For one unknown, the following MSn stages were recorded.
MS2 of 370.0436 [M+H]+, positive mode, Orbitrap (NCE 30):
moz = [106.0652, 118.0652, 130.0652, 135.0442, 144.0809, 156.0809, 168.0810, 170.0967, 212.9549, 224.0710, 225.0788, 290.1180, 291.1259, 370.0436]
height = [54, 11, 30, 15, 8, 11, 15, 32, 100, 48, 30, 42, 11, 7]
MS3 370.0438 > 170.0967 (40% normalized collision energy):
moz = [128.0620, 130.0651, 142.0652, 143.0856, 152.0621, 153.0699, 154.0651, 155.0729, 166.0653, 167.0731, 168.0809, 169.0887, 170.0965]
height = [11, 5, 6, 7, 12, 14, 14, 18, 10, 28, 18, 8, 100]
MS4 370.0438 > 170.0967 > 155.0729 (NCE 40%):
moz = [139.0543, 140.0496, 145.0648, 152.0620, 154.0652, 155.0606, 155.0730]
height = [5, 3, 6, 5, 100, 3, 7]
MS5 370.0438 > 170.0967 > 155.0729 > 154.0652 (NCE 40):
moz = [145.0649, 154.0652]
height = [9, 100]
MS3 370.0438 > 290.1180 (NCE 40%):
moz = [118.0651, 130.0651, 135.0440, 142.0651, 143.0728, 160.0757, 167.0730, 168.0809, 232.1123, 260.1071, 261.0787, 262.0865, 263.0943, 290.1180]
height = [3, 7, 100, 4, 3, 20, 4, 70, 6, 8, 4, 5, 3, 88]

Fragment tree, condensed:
C19H17BrNO2+ -(C7H5BrO2)-> C12H12N+ -(CH3)-> C11H9N+ -(H)-> C11H8N+
C19H17BrNO2+ -(BrH)-> C19H16NO2+
FORMULA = C19H16BrNO2
SMILES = C1C=CC2c3ccccc3NC(c3cc4c(cc3Br)OCO4)C12
